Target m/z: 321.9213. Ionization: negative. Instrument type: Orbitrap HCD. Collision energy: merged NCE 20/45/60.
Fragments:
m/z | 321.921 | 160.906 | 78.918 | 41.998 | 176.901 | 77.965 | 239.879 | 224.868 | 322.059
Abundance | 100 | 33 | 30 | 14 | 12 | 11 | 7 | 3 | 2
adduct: [M-H]-
neutral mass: 322.9285
fragments: 239.879 C4H3BrNO2S2-; 160.906 C4H2BrS-; 78.918 Br-; 77.965 NO2S-; 41.998 CNO-
diagnostic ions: 78.918 = bromide, 41.998 = cyanate
formula: C9H10BrNO3S2
smiles: CC1(C(=O)NS(=O)(=O)c2cc(Br)cs2)CC1
